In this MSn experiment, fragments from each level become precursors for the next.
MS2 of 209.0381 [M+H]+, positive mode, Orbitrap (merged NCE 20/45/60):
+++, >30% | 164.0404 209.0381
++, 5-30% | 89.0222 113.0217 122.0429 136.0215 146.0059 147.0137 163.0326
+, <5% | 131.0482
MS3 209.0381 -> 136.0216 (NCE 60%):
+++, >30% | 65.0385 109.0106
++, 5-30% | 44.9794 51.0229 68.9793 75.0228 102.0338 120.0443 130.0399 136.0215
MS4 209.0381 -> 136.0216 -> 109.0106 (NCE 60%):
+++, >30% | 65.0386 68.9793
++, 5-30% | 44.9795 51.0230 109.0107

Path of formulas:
C9H9N2O2S+ -(C2H3NO2)-> C7H6NS+ -(CHN)-> C6H5S+
Candidate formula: C9H8N2O2S. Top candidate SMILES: Nc1nc2ccc(CC(=O)O)cc2s1.
